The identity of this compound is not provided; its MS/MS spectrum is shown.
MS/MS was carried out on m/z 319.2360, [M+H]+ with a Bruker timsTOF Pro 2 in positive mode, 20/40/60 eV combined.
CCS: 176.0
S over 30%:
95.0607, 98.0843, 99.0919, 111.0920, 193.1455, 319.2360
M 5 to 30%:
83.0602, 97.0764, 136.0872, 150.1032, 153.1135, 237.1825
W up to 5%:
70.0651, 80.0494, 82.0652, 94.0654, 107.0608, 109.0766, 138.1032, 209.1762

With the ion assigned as [M+H]+, the free molecule has mass 319.2360 - 1.0073 = 318.2287.
Accurate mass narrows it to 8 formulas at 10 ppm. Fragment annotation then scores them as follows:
C17H29F3N2 +1.4 ppm, 67%
C12H27FN8O -1.5 ppm, 68%
C15H26N8 +2.1 ppm, 100%
C19H30N2O2 -6.3 ppm, 90%
C12H30N8S -8.5 ppm, 68%
Fragment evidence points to C15H26N8; deviation +2.1 ppm, 7 rings plus double bonds.
Interpreting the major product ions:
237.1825 C11H21N6+, loss of C4H6N2
193.1455 C10H17N4+, loss of C5H10N4
111.0920 C6H11N2+, loss of C9H16N6
99.0919 C5H11N2+, loss of C10H16N6
98.0843 C5H10N2+, loss of C10H17N6
97.0764 C5H9N2+, loss of C10H18N6
95.0607 C5H7N2+, loss of C10H20N6
Candidate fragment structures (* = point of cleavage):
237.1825 *CN1CCN(Cc2nnnn2CCCC)CC1
193.1455 *CN1CCN(Cc2nccn2C)CC1
111.0920 *CN1CCN(C*)CC1
97.0764 *Cc1nccn1C
Identified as CCCCn1nnnc1CN1CCN(Cc2nccn2C)CC1 (molecular formula C15H26N8).
